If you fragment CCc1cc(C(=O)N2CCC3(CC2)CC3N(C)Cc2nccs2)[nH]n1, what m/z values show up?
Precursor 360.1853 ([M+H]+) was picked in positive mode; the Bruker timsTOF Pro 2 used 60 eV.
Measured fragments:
> 30 %: 123.0556 [C6H7N2O+]. 5–30 %: 110.0966 [C7H12N+]; 108.0811 [C7H10N+]; 98.0064 [C4H4NS+]. ≤ 5 %: 94.0653 [C6H8N+]; 91.0546 [C7H7+]; 81.0702 [C6H9+].
Ion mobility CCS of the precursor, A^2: 182.4
